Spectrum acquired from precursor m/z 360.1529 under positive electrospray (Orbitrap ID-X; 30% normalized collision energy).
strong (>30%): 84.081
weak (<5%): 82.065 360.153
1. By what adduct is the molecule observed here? [M+H]+
2. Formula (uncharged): C16H20F3N3O3
3. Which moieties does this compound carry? amide; tertiary amine; piperazine; pyrrolidine; furan; trifluoromethyl
4. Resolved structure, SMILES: CN1CCCC1C(=O)N1CCN(C(=O)c2ccoc2C(F)(F)F)CC1
